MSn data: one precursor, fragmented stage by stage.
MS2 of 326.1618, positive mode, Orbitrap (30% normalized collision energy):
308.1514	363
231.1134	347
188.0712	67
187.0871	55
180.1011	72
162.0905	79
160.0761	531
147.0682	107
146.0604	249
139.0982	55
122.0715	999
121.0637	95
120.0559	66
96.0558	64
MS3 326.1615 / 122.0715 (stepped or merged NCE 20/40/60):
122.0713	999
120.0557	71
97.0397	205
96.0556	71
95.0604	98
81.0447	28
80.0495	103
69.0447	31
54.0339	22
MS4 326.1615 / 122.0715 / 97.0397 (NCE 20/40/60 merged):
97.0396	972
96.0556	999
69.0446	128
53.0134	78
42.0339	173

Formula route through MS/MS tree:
C17H20N5O2+, minus C11H12N2O2 gives C6H8N3+
Q: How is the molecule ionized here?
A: [M+H]+
Q: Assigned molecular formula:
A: C17H19N5O2
Q: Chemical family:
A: N-alkylindoles
Q: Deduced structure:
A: C(Oc1cccc2c1ccn2C)C(=O)NCCNc1ncccn1
Q: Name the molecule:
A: 2-[(1-methyl-1H-indol-4-yl)oxy]-N-[2-(2-pyrimidinylamino)ethyl]acetamide
